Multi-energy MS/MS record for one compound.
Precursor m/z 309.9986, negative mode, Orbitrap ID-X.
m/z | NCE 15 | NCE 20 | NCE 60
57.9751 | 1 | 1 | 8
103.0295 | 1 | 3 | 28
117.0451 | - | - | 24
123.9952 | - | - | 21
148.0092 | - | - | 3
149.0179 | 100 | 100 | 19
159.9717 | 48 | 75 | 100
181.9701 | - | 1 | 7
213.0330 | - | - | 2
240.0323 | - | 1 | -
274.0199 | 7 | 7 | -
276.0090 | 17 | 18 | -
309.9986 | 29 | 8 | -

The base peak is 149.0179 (C7H5N2S-) when the collision energy is low and 159.9717 (C6H4Cl2N-) when it is high.
Q: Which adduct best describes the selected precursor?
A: [M-H]-
Q: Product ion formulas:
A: 159.9717 C6H4Cl2N-, 149.0179 C7H5N2S-, 123.9952 C6H3ClN-
Q: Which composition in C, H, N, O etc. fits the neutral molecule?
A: C13H11Cl2N3S
Q: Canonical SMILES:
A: S=C(NCc1ccncc1)Nc1ccc(Cl)cc1Cl
